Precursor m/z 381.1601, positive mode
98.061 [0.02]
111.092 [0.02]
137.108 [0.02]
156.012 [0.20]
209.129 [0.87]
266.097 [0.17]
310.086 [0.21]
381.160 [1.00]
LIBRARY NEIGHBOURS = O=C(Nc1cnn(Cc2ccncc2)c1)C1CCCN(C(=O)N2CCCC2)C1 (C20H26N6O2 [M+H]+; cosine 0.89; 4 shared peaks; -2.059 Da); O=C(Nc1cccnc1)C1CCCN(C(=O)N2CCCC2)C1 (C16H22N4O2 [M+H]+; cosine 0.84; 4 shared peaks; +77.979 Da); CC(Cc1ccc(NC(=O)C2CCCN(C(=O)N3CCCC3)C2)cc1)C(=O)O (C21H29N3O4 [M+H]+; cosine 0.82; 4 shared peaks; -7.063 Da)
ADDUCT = [M+H]+
FORMULA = C17H24N4O4S
SMILES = CC(NC(=O)C1CCCN(C(=O)N2CCCC2)C1)c1ncc(C(=O)O)s1
NAME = 2-(1-{[1-(pyrrolidine-1-carbonyl)piperidin-3-yl]formamido}ethyl)-1,3-thiazole-5-carboxylic acid
INSTRUMENT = Bruker timsTOF Pro 2
COLLISION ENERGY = 20 eV
CCS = 194.2
